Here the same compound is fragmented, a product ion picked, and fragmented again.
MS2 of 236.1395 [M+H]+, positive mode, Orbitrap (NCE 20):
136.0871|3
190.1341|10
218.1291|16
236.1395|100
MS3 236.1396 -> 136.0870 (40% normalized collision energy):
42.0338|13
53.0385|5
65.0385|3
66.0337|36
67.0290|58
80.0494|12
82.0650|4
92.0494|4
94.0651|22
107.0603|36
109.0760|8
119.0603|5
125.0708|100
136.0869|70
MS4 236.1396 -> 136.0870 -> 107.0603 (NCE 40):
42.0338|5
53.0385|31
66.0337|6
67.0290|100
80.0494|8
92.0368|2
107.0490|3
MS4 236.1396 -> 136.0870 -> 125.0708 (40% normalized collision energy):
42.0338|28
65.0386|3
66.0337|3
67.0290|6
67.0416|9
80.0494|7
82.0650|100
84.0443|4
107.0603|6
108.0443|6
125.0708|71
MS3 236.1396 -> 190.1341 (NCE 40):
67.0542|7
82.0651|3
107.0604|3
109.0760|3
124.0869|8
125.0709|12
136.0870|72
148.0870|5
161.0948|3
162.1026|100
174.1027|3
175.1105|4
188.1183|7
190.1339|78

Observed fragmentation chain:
C12H18N3O2+ -(C5H8O2)-> C7H10N3+ -(CH3N)-> C6H7N2+
C12H18N3O2+ -(CH2O2)-> C11H16N3+
{"formula": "C12H17N3O2", "name": "1-(4,6-dimethylpyrimidin-2-yl)piperidine-4-carboxylic acid", "smiles": "Cc1cc(C)nc(N2CCC(C(=O)O)CC2)n1"}
